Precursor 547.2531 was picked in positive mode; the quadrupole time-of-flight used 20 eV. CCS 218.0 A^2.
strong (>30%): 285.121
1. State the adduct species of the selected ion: [2M+Na]+
2. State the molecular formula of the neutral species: C14H18N2O3
3. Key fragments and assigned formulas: 285.121 C14H18N2NaO3+
